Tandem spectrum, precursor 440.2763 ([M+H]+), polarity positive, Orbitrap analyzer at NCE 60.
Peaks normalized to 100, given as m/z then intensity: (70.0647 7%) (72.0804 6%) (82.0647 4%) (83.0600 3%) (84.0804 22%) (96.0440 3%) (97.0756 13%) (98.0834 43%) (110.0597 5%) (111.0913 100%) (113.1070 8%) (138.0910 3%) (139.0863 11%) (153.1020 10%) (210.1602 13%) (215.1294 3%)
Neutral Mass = 439.2696
Precursor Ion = C23H34N7O2+
Formula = C23H33N7O2
Rdbe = 11
Smiles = O=C(CN1CCN(Cc2nc(-c3ccc(N4CCCCC4)nc3)no2)CC1)N1CCCC1
